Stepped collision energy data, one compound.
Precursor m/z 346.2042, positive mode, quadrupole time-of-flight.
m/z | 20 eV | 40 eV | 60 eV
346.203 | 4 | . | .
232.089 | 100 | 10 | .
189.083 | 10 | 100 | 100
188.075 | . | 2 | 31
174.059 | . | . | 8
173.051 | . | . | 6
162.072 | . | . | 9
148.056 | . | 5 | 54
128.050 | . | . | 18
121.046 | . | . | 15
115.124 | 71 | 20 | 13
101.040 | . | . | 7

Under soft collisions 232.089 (C12H11FN3O+) leads; under hard collisions 189.083 (C11H10FN2+) leads.
ADDUCT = [M+H]+
FRAGMENTS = 232.089 C12H11FN3O+; 189.083 C11H10FN2+; 188.075 C11H9FN2+; 115.124 C6H15N2+
FORMULA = C18H24FN5O
SMILES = c1cc(F)ccc1C(NC(=O)N1CCCN(C)CC1)c1nccn1C
